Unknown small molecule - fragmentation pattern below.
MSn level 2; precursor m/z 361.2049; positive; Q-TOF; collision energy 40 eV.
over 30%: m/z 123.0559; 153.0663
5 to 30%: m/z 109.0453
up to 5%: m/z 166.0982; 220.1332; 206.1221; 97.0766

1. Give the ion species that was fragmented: [M+H]+
2. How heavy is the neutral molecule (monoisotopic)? 360.1962
3. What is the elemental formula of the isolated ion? C19H26FN4O2+
4. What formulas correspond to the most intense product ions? 153.0663 C7H9N2O2+, 109.0453 C7H6F+
5. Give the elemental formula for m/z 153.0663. C7H9N2O2+
6. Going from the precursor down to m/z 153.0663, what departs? C12H17FN2
7. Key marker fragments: 109.0453 = fluorobenzyl
8. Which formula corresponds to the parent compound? C19H25FN4O2
9. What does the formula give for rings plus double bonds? 9
10. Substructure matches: amide; methoxy; tertiary amine; benzene ring; pyrazole; aryl fluoride
11. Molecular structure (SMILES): COCc1nn(C)cc1C(=O)N1CCCN(Cc2ccc(F)cc2)CC1
